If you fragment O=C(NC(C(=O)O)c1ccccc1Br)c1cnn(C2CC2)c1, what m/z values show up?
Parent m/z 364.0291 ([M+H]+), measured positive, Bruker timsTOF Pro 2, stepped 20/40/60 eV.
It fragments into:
95.0243 7 <C4H3N2O+>; 135.0558 100 <C7H7N2O+>; 183.9759 12 <C7H7BrN+>
CCS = 173.9
